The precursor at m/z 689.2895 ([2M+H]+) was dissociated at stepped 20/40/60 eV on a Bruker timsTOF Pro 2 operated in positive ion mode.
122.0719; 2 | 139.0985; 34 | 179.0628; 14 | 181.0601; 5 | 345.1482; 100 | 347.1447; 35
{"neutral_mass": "344.1404", "formula": "C18H21ClN4O", "fragments": "345.1482 C18H22ClN4O+, 179.0628 C11H12Cl+, 139.0985 C6H11N4+", "rdbe": "10", "groups": "amide; benzene ring; aryl chloride", "smiles": "O=C(NCc1nncn1C1CC1)C1(c2cccc(Cl)c2)CCCC1"}
